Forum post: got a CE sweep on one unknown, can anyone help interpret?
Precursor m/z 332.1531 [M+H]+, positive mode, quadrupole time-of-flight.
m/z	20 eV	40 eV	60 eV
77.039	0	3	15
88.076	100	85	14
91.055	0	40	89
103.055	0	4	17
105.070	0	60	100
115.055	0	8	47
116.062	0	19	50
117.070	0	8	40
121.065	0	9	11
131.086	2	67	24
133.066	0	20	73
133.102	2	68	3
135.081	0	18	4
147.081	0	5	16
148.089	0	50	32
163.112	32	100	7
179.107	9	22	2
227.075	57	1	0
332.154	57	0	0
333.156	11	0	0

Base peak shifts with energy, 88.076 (C4H10NO+) first, then 105.070 (C8H9+) at the top of the ramp.
{"fragments": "227.075 C11H15O3S+; 163.112 C11H15O+; 148.089 C10H12O+; 147.081 C10H11O+; 133.102 C10H13+; 131.086 C10H11+; 121.065 C8H9O+; 117.070 C9H9+", "formula": "C15H25NO5S", "smiles": "COc1cc(C)c(S(=O)(=O)N(CCO)CCO)cc1C(C)C"}
